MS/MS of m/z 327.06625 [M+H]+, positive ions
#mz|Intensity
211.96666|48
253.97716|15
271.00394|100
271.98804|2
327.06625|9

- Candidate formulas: C15H16Cl2N2O2 (+0.3 ppm), C10H15FN2O7S (+1.8 ppm), C9H5F3N10O (-3.1 ppm), C11H8F2N6O4 (+4.5 ppm), C13H21Cl2O3P (-4.8 ppm); 49 CHNOPSFCl formulas within 5 ppm
- Candidate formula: C15H16Cl2N2O2
- What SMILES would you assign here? Cc1onc(-c2c(Cl)cccc2Cl)c1C(=O)NC(C)(C)C
- Assigned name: N-tert-butyl-3-(2,6-dichlorophenyl)-5-methyl-1,2-oxazole-4-carboxamide
- Which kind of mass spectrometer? Orbitrap ID-X
- CE: NCE 20%
